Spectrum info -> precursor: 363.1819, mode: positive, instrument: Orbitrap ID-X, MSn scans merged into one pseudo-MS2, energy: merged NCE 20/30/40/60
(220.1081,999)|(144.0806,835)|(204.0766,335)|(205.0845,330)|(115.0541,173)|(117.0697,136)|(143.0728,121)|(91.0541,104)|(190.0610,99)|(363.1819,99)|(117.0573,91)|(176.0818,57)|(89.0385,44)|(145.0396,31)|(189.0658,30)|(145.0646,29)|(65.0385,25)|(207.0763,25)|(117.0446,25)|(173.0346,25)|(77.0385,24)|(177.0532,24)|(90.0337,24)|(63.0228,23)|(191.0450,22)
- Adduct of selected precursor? [M+H]+
- MolecularFormula: C21H22N4O2
- Classification: Indoles
- Annotation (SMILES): Cc1noc2nc(C(C)C)cc(C(=O)NCCc3c[nH]c4ccccc34)c12
